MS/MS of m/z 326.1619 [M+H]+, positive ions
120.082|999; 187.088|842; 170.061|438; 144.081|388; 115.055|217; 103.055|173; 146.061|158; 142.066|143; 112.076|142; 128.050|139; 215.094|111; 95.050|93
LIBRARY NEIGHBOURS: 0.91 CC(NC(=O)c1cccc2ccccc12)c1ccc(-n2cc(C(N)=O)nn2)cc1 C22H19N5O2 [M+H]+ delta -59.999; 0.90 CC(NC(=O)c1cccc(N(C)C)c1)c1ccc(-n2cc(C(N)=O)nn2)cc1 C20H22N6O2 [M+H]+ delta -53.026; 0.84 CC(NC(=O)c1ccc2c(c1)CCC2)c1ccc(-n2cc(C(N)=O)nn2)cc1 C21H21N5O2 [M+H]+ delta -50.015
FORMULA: C17H19N5O2
PRECURSOR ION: C17H20N5O2+
FRAGMENTS: 170.061 C11H8NO+, 146.061 C9H8NO+, 144.081 C10H10N+, 120.082 C8H10N+, 103.055 C8H7+
GROUPS: amide; benzene ring
SMILES: CC(NC(=O)C1=CCCC1)c1ccc(-n2cc(C(N)=O)nn2)cc1
NAME: 1-(4-{1-[(cyclopent-1-en-1-yl)formamido]ethyl}phenyl)-1H-1,2,3-triazole-4-carboxamide
INSTRUMENT: Bruker timsTOF Pro 2
COLLISION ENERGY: stepped 20/40/60 eV
CCS: 191.4
